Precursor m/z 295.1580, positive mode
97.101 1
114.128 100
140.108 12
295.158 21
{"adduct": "[M+H]+", "candidate_formulas": "C16H23ClN2O (+2.8 ppm), C14H19FN4O2 (+5.2 ppm), C12H27N2O2PS (-8.0 ppm), C13H23FO6 (+9.7 ppm); 21 CHNOPSFCl formulas within 10 ppm", "formula": "C16H23ClN2O", "fragments": "140.108 C8H14NO+, 114.128 C7H16N+", "groups": "urea; benzene ring; piperidine; aryl chloride", "smiles": "CC1CCN(C(=O)NCCc2cccc(Cl)c2)C(C)C1", "instrument": "Bruker timsTOF Pro 2", "collision_energy": "20 eV", "ccs": "166.0"}
